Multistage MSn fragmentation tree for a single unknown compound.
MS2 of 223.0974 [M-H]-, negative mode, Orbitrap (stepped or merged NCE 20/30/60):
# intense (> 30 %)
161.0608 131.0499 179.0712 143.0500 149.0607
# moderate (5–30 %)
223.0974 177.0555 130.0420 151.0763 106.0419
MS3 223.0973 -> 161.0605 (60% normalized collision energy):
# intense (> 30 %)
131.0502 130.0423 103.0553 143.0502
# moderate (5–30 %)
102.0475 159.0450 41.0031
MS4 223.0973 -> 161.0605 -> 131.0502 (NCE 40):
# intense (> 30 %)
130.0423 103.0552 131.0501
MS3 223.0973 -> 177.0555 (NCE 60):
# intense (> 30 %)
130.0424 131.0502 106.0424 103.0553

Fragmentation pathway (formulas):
C12H15O4- -(C2H6O2)-> C10H9O2- -(CH2O)-> C9H7O-
C12H15O4- -(C2H6O)-> C10H9O3-
1. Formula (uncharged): C12H16O4
2. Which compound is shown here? Sordariol
3. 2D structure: CC(O)C(O)C=Cc1cccc(O)c1CO
